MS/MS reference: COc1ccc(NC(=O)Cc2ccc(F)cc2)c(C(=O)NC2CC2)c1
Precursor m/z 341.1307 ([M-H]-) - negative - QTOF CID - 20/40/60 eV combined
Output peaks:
107.0380:13 118.0302:14 135.0261:14 161.0357:54 174.0569:7 189.0671:4 190.0746:36 205.0980:100 341.1309:19
